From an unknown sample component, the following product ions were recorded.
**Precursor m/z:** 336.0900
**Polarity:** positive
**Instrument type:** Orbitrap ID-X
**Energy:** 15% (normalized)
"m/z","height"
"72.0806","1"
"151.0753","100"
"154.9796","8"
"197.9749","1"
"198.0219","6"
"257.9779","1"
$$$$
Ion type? [M+H]+
Formula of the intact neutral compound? C16H17NO5S
Enter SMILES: COc1ccc(CN(C)C(=O)c2ccc(C(=O)O)s2)c(OC)c1
